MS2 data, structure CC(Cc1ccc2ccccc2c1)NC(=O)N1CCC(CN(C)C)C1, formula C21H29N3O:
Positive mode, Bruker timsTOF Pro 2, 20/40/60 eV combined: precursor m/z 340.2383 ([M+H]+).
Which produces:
strong (>30%): 155.1186 [C8H15N2O+] 340.2388 [C21H30N3O+]
medium (5-30%): 84.0809 [C5H10N+] 129.1392 [C7H17N2+] 141.0705 [C11H9+] 169.1017 [C13H13+]
weak (<5%): 295.1808 [C19H23N2O+]
CCS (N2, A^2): 175.2
